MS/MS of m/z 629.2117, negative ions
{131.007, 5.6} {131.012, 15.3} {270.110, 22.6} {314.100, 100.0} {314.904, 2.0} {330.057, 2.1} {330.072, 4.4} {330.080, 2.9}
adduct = [2M-H]-
neutral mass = 315.1082
formula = C15H16F3NO3
fragments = 131.012 C6H2F3-
groups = carboxylic acid, amide, benzene ring, aryl fluoride
smiles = O=C(O)CC1CCCN(C(=O)c2cc(F)c(F)c(F)c2)CC1
name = 2-[1-(3,4,5-trifluorobenzoyl)azepan-4-yl]acetic acid
instrument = Bruker timsTOF Pro 2
collision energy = stepped 20/40/60 eV
ccs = 246.0
